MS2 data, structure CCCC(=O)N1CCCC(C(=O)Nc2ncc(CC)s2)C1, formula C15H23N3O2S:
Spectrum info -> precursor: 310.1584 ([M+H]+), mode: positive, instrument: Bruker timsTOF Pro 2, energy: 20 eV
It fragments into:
- DOMINANT [30-100%]: 182.1177, 310.1588
- INTERMEDIATE [5-30%]: 84.0812, 112.0760, 129.0484, 154.1231, 240.1168
CCS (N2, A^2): 171.4
